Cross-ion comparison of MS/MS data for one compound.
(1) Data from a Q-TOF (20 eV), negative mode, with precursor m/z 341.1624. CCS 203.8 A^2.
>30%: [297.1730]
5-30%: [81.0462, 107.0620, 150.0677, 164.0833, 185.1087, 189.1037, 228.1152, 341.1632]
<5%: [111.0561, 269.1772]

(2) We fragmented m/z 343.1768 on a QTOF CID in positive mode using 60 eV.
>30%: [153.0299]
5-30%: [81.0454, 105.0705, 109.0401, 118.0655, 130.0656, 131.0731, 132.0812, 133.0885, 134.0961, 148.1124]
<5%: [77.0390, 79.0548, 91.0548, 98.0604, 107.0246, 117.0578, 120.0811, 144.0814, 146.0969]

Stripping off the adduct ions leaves 342.1697 from 341.1624 as [M-H]-, 342.1695 from 343.1768 as [M+H]+.
Q: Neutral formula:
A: C18H22N4O3
Q: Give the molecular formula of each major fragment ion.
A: from the [M+H]+ precursor, 153.0299 C6H5N2O3+; 148.1124 C10H14N+; 132.0812 C9H10N+; 109.0401 C5H5N2O+; 81.0454 C4H5N2+
Q: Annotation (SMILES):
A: Cc1ccc(N2CCN(C(=O)c3cc(C(=O)O)nn3C)CC2)c(C)c1
